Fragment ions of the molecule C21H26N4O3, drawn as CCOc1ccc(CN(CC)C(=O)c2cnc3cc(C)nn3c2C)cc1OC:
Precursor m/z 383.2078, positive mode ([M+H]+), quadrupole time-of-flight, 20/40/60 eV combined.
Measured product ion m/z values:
<p m="383.209" h="515"/>|<p m="338.151" h="107"/>|<p m="208.134" h="82"/>|<p m="180.103" h="20"/>|<p m="176.082" h="72"/>|<p m="174.067" h="63"/>|<p m="165.092" h="380"/>|<p m="137.061" h="1000"/>|<p m="122.037" h="170"/>|<p m="110.072" h="27"/>|<p m="94.042" h="79"/>
Ion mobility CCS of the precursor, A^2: 189.8
